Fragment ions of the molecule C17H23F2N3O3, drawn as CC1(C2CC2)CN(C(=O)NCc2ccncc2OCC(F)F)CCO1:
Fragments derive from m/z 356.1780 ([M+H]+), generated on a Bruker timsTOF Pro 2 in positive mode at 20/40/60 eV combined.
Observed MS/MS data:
# Large, >30%
215.0639; 356.1799
# Medium, 5-30%
95.0374; 122.0481; 122.0610; 142.1235
# Small, <5%
108.0450; 187.0685
